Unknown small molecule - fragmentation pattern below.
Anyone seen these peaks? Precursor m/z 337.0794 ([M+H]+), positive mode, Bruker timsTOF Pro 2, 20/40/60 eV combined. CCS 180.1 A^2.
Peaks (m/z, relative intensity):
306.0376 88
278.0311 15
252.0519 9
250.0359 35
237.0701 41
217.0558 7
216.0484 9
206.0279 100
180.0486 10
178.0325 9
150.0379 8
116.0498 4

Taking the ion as [M+H]+, the neutral mass is 337.0794 - 1.0073 = 336.0721 Da.
Mass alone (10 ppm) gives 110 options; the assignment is C14H16N4O2S2, error +2.0 ppm, RDBE 9.
Diagnostic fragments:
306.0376 C13H12N3O2S2+, loss of methylamine (CH5N)
237.0701 C11H13N2O2S+, loss of C3H4N2S
206.0279 C10H8NO2S+, loss of C4H9N3S
180.0486 C9H10NOS+, loss of C5H7N3OS
178.0325 C9H8NOS+, loss of C5H9N3OS
150.0379 C8H8NS+, loss of C6H9N3O2S
The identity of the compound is c1(C(=O)NC)c(NC(=O)c2snnc2C)sc2c1CCCC2, formula C14H16N4O2S2.
